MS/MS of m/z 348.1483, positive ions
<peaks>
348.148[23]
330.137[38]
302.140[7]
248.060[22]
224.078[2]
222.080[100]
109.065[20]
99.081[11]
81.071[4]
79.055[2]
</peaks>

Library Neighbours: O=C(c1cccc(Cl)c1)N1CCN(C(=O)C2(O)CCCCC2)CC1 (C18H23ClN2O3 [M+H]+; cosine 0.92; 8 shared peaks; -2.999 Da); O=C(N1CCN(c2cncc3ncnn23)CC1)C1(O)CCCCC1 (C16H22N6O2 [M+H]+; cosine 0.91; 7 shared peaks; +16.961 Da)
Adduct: [M+H]+
Candidate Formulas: C17H27Cl2NO2 (-2.5 ppm), C18H22ClN3O2 (+2.8 ppm), C13H23Cl2N7 (+5.3 ppm), C19H17N5O2 (+8.1 ppm), C12H27Cl2N3O4 (+9.1 ppm); 65 CHNOPSFCl formulas within 10 ppm
Formula: C18H22ClN3O2
Fragments: 330.137 C18H21ClN3O+; 248.060 C12H11ClN3O+; 222.080 C11H13ClN3+
Smiles: C(=O)(N1CCN(c2ccc(C#N)cc2Cl)CC1)C1(O)CCCCC1
Instrument: Bruker timsTOF Pro 2
Collision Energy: 20 eV
Ccs: 188.2
